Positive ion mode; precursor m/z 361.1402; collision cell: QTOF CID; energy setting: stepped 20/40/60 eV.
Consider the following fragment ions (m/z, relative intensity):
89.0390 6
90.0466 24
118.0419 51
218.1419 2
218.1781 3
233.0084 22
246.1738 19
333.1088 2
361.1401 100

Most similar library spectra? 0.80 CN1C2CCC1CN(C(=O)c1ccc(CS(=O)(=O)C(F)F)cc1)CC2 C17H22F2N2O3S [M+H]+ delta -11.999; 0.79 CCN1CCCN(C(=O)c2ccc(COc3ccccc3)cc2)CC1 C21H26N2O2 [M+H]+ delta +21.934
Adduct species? [M+H]+
Possible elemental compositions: C15H27ClF2O3S (-2.3 ppm), C16H22F2N2O3S (+2.8 ppm), C15H22ClFN4O3 (-9.8 ppm); 93 CHNOPSFCl formulas within 10 ppm
Predicted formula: C16H22F2N2O3S
Predicted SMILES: C1NCCC1N(CCC)C(=O)c1ccc(CS(=O)(=O)C(F)F)cc1
